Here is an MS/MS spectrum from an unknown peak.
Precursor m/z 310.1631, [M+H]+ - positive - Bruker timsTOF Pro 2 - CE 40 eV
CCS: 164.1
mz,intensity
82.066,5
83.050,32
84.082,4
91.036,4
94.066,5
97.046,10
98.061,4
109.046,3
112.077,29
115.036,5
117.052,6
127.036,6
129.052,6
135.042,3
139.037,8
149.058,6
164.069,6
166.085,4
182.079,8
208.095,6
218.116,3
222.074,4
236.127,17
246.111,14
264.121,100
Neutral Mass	309.1552
Formula	C14H22F3NO3
Rdbe	3
Groups	amide, alcohol, trifluoromethyl
Smiles	CCOCC1(C(=O)N2CCCC(O)(C(F)(F)F)CC2)CC1
